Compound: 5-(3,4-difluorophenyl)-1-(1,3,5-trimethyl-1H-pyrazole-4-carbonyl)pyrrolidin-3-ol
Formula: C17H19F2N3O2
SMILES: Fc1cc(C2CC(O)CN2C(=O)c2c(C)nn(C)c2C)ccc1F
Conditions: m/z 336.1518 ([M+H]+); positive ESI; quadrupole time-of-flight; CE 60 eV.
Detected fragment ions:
137.072=100
111.092=18
101.039=11
164.044=11
110.085=10
145.046=10
141.052=10
122.048=8
127.036=7
109.077=6
121.046=5
80.051=4
115.055=3
115.036=3
79.055=2
125.039=2
CCS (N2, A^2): 173.2
